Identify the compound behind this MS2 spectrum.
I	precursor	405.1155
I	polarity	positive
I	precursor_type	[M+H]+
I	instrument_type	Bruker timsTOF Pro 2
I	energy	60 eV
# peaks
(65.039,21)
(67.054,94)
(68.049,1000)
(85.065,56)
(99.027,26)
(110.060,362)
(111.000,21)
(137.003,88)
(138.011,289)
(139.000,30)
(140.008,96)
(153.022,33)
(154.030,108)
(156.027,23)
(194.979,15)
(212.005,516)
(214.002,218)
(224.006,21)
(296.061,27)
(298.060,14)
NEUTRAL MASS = 404.1074
FORMULA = C19H21ClN4O2S
RDBE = 11
SMILES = Cc1noc(C)c1CSc1nnc(-c2ccc(Cl)cc2)n1CC1CCCO1
